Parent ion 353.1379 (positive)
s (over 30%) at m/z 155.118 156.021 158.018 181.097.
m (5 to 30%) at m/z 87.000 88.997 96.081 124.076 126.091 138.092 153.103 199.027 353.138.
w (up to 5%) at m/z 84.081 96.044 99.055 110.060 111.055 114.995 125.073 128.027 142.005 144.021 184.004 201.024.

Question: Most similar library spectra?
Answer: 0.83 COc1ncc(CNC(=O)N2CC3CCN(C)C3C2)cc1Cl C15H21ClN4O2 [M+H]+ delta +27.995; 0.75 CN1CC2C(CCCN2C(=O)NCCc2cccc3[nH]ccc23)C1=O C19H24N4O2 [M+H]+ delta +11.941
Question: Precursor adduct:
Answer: [M+H]+
Question: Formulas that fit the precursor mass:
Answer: C16H21ClN4O3 (+1.2 ppm), C14H22F6OS (+3.0 ppm), C16H24Cl2F2N2 (+6.1 ppm); 82 CHNOPSFCl formulas within 10 ppm
Question: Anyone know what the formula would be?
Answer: C16H21ClN4O3
Question: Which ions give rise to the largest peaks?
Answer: 181.097 C9H13N2O2+; 156.021 C7H7ClNO+; 155.118 C8H15N2O+; 153.103 C8H13N2O+; 124.076 C7H10NO+
Question: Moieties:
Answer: lactam; methoxy; urea; pyridine; piperidine; aryl chloride
Question: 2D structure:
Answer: C(=O)(NCc1cnc(OC)c(Cl)c1)N1CCCC2C(=O)N(C)CC21
Question: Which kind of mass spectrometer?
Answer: Bruker timsTOF Pro 2
Question: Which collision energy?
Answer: 20/40/60 eV combined
Question: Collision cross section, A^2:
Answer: 171.5
